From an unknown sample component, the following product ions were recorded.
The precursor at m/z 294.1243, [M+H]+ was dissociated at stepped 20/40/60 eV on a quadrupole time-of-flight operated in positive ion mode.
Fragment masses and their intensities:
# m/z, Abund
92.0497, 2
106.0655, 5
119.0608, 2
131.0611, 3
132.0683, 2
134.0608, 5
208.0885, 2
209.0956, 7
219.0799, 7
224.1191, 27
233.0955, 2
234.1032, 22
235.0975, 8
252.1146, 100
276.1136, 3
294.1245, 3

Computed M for [M+H]+: 294.1243 - 1.0073 = 293.1170
Mass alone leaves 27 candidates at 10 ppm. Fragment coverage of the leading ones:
C17H15N3O2 +2.0 ppm, 100%
C9H19N5O4S +4.3 ppm, 94%
C10H12FN9O +7.3 ppm, 100%
Equal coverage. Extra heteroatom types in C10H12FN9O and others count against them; C17H15N3O2 stands (+2.0 ppm, RDBE 12).
Peak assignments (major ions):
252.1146 C15H14N3O+, loss of ketene (C2H2O)
234.1032 C15H12N3+, loss of C2H4O2
224.1191 C14H14N3+, loss of C3H2O2
134.0608 C8H8NO+, loss of C9H8N2O
106.0655 C7H8N+, loss of C10H8N2O2
For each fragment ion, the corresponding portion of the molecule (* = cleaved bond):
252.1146 *Nc1c(C)cccc1-c1nc2ccccc2nc1O
234.1032 *Nc1c(C)cccc1-c1nc2ccccc2nc1*
106.0655 *Nc1c(*)cccc1C
Verdict: CC(=O)Nc1c(C)cccc1-c1nc2ccccc2nc1O (formula C17H15N3O2).
